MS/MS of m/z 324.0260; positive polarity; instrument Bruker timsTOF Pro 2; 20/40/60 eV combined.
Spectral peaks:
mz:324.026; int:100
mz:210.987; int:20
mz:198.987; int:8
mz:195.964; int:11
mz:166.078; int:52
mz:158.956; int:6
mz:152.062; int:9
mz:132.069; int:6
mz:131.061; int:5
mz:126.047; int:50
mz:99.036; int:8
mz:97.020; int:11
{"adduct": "[M+H]+", "formula": "C12H11BrFN5", "smiles": "Fc1cnc(N2CCCC2c2ncc(Br)cn2)nc1"}
